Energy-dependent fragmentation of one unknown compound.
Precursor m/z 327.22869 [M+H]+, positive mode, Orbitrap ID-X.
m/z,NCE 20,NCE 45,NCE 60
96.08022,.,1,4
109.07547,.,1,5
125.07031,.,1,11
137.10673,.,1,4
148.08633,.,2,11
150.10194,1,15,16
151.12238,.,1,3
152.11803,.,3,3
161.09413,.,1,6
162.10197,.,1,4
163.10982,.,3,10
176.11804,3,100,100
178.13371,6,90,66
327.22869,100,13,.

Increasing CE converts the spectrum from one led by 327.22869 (C18H27N6+) to one led by 176.11804 (C10H14N3+).
1. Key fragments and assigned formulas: 178.13371 C10H16N3+, 176.11804 C10H14N3+, 163.10982 C9H13N3+, 150.10194 C8H12N3+, 148.08633 C8H10N3+
2. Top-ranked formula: C18H26N6
3. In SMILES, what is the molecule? CCc1c(C)nc(C)nc1N1CCN(c2nc(C)cc(C)n2)CC1
